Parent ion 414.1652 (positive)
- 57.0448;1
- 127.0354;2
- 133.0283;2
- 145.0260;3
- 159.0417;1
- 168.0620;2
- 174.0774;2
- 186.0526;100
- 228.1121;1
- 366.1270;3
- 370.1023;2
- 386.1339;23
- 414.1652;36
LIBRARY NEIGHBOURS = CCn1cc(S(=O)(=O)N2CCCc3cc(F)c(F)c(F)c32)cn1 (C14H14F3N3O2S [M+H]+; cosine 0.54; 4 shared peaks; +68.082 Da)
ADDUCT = [M+H]+
CANDIDATE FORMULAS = C16H29ClF5NOS (+0.2 ppm), C20H18F3N7 (+0.8 ppm), C13H25ClFN7O5 (-2.5 ppm), C14H28F5N3OS2 (-3.6 ppm); 66 CHNOPSFCl formulas within 5 ppm
FORMULA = C20H18F3N7
FRAGMENTS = 386.1339 C18H15F3N7+
SMILES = Cn1ncc(-c2nn(C)c3ncnc(N4CCC4)c23)c1-c1ccc(C(F)(F)F)cc1
INSTRUMENT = Orbitrap ID-X
COLLISION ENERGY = merged NCE 20/45/60
